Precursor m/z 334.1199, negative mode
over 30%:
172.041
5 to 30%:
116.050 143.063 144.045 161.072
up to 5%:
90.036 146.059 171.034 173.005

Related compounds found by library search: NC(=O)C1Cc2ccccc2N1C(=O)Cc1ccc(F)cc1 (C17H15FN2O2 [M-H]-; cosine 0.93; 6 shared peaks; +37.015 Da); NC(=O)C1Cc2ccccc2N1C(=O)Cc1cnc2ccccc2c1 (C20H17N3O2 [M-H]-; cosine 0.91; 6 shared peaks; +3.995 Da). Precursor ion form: [M-H]-. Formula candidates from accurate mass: C19H17N3O3 (+0.6 ppm), C9H24ClFN5O3P (-5.2 ppm), C19H20ClF2N (+5.8 ppm), C11H24ClF2N3O2S (+7.7 ppm), C16H21N3O3S (-9.5 ppm); 61 CHNOPSFCl formulas within 10 ppm. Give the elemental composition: C19H17N3O3. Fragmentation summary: 172.041 C10H6NO2-, 144.045 C9H6NO-, 116.050 C8H6N-. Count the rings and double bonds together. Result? 13. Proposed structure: NC(=O)C1Cc2ccccc2N1C(=O)Cc1ccc2c(c1)NC(=O)C2. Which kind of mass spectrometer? Bruker timsTOF Pro 2. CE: 40 eV. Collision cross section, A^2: 188.7.
